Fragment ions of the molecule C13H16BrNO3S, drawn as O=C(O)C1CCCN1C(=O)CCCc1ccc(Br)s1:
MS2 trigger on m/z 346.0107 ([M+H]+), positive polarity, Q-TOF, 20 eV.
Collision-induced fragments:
strong (>30%): 116.071 230.948 266.085
medium (5-30%): 70.065 123.027 174.921 300.007 346.011
weak (<5%): 220.081
Collision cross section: 162.7
